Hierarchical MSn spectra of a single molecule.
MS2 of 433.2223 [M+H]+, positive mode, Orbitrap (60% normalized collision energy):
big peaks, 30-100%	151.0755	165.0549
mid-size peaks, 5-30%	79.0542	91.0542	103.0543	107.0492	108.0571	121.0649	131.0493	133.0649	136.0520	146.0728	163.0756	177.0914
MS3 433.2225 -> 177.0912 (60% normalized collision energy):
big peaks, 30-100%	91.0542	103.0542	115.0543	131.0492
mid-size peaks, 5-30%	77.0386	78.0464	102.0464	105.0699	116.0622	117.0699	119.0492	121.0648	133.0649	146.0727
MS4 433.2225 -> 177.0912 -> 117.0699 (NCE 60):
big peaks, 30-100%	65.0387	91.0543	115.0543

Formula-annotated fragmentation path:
C24H33O7+ -(C13H20O5)-> C11H13O2+ -(C2H4O2)-> C9H9+
Q: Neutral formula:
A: C24H32O7
Q: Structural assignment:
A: COCC(Cc1ccc(OC)c(OC)c1)C(COC)Cc1cc(OC)c2c(c1)OCO2
Q: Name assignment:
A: Niranthin
Q: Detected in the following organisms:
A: Phyllanthus niruri, Phyllanthus urinaria, among others
